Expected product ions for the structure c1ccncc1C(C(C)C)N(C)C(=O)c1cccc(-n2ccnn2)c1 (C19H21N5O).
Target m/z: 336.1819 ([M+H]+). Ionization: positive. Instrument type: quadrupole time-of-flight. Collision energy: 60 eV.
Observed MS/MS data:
strong (>30%): 121.0764 [C7H9N2+] 92.0493 [C6H6N+] 116.0499 [C8H6N+] 118.0653 [C8H8N+] 93.0573 [C6H7N+] 76.0308 [C6H4+] 117.0573 [C8H7N+] 120.0811 [C8H10N+] 94.0650 [C6H8N+] 80.0494 [C5H6N+]
medium (5-30%): 182.0600 89.0385 [C7H5+] 75.0232 [C6H3+] 106.0651 [C7H8N+] 91.0541 134.0964 [C9H12N+]
Collision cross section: 176.9
